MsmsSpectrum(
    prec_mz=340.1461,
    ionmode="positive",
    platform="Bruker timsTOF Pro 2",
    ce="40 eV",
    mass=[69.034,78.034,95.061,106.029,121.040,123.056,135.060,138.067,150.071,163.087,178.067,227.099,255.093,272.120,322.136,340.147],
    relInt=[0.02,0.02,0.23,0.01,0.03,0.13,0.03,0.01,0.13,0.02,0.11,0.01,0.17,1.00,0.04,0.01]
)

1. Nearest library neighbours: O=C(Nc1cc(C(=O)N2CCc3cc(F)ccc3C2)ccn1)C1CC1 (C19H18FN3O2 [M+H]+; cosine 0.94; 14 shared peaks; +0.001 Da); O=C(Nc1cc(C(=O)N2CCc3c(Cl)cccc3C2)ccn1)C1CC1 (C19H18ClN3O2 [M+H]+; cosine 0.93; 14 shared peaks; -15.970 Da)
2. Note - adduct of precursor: [M+H]+
3. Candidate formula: C19H18FN3O2
4. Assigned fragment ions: 272.120 C15H15FN3O+; 255.093 C15H12FN2O+; 178.067 C10H9FNO+; 150.071 C9H9FN+; 95.061 C5H7N2+
5. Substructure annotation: amide, benzene ring, pyridine, aryl fluoride
6. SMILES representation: c1cnc(NC(=O)C2CC2)cc1C(=O)N1CCc2c(F)cccc2C1
